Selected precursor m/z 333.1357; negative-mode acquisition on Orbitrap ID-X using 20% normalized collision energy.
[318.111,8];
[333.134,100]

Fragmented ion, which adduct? [M-H]-
Formulas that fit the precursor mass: C19H18N4O2 (0.0 ppm), C15H23FO7 (+0.6 ppm), C12H18N10S (-2.1 ppm), C14H19ClN8 (+2.6 ppm), C12H15FN10O (+4.6 ppm); 29 CHNOPSFCl formulas within 5 ppm
What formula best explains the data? C19H18N4O2
Proposed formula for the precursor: C19H17N4O2-
What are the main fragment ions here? 318.111 C18H14N4O2-
What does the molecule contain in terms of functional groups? lactam; methoxy; benzene ring; imidazole
SMILES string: COc1ccc(-c2nc3ccc(C4=NNC(=O)CC4C)cc3[nH]2)cc1
Compound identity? pimobendan
